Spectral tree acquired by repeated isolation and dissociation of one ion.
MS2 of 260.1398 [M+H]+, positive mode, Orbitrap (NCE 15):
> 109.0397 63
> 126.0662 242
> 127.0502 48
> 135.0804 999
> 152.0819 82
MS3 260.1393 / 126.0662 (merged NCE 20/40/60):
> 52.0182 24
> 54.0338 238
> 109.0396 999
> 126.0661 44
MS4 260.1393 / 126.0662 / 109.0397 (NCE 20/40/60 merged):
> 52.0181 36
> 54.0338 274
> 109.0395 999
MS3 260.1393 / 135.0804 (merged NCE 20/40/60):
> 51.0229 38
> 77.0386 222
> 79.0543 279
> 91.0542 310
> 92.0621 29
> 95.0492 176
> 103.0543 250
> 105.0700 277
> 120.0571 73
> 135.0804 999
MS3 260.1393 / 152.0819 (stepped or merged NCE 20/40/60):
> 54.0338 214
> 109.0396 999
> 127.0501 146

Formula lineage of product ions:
C14H18N3O2+, minus C9H10O gives C5H8N3O+, minus H3N gives C5H5N2O+
C14H18N3O2+, minus C5H7N3O gives C9H11O+
C14H18N3O2+, minus C7H8O gives C7H10N3O+
Molecular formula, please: C14H17N3O2. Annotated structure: COc1ccc(C(C)NC(=O)c2ccn(C)n2)cc1.
